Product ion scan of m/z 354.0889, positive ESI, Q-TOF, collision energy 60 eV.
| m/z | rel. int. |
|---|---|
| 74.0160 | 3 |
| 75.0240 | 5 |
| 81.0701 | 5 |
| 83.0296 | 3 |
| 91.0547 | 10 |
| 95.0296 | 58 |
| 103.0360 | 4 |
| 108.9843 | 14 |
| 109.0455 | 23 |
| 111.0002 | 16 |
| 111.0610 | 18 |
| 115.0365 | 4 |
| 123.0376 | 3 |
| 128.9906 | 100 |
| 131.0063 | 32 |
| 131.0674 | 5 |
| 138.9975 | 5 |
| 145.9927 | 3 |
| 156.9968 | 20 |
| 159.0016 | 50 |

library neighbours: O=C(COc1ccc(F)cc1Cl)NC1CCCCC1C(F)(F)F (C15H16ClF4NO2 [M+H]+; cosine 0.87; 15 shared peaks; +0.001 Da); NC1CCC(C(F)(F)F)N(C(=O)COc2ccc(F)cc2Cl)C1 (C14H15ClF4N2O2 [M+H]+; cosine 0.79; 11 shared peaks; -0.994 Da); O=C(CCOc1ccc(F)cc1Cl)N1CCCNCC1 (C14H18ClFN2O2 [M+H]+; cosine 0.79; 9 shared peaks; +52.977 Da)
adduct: [M+H]+
neutral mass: 353.0806
candidate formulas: C10H22ClFNO7P (+2.8 ppm), C15H16ClF4NO2 (+3.0 ppm), C12H21FN3O2PS2 (+5.5 ppm); 106 CHNOPSFCl formulas within 10 ppm
formula: C15H16ClF4NO2
precursor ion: C15H17ClF4NO2+
fragments: 131.0063 C6H5ClF+, 128.9906 C6H3ClF+, 111.0610 C7H8F+, 108.9843 C6H2Cl+, 95.0296 C6H4F+
smiles: N(C(=O)COc1ccc(F)cc1Cl)C1CCCC(C(F)(F)F)C1
name: 2-(2-chloro-4-fluorophenoxy)-N-[3-(trifluoromethyl)cyclohexyl]acetamide
